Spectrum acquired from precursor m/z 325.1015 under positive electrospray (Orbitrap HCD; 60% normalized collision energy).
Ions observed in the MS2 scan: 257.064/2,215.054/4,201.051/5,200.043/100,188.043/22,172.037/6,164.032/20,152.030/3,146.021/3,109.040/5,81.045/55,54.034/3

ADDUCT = [M+H]+
CANDIDATE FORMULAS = C9H16F4N2O6 (-0.7 ppm), C13H19F2O5P (+1.3 ppm), C13H11F3N6O (-1.3 ppm), C11H21F4O2PS (+1.9 ppm), C23H13FO (-2.5 ppm); 40 CHNOPSFCl formulas within 5 ppm
FORMULA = C13H11F3N6O
FRAGMENTS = 200.043 C8H5F3N3+; 188.043 C7H5F3N3+; 81.045 C4H5N2+
SMILES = O=C(Cn1ccnc1)NCc1nnc2cc(C(F)(F)F)ccn12
